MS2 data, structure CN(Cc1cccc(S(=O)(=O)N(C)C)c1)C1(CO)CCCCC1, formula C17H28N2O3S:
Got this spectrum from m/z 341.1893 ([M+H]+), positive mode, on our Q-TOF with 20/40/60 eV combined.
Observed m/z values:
{229.101, 100.0},
{91.054, 65.3},
{198.059, 33.0},
{155.016, 29.5},
{95.086, 18.3},
{341.190, 11.0},
{231.098, 6.5},
{67.055, 3.6}
CCS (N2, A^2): 184.8
